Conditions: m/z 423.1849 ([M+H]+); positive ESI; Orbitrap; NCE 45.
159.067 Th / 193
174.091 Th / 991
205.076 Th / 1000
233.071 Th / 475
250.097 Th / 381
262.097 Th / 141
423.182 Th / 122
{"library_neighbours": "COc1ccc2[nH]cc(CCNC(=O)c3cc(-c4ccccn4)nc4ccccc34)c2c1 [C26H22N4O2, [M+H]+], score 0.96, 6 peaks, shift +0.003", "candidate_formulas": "C23H26N4O2S (-0.1 ppm), C22H28ClFN2O3 (+0.9 ppm), C18H29F3N4S2 (-2.3 ppm), C11H26F3N8O4P (+2.3 ppm), C10H22F4N10O4 (+3.5 ppm); 81 CHNOPSFCl formulas within 5 ppm", "formula": "C23H26N4O2S", "fragments": "205.076 C14H9N2+", "smiles": "Cc1ccccc1-c1ccc(N2CCN(S(=O)(=O)CCc3ccccc3)CC2)nn1"}
